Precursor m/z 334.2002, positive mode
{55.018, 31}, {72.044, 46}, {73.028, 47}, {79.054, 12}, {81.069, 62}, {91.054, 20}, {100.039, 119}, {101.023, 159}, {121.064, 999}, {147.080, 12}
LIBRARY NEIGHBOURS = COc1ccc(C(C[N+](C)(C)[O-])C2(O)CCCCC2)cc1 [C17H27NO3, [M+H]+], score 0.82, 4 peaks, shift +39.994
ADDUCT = [M+H]+
NEUTRAL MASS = 333.1940
FORMULA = C19H27NO4
FRAGMENTS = 121.064 C8H9O+; 101.023 C4H5O3+; 100.039 C4H6NO2+; 81.069 C6H9+; 73.028 C3H5O2+; 72.044 C3H6NO+; 55.018 C3H3O+
SMILES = CCOC(=O)CCC(=O)NCC1(c2ccc(OC)cc2)CCCC1
INSTRUMENT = Orbitrap ID-X
COLLISION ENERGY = 60% (normalized)
